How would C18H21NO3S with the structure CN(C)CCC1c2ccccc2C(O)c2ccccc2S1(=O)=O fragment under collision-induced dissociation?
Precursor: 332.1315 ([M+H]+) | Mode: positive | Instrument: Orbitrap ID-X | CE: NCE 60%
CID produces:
221.0421 ... 16; 205.1012 ... 94; 204.0934 ... 37; 203.0856 ... 30; 190.0776 ... 19;
179.0855 ... 44; 178.0777 ... 98; 58.0650 ... 100
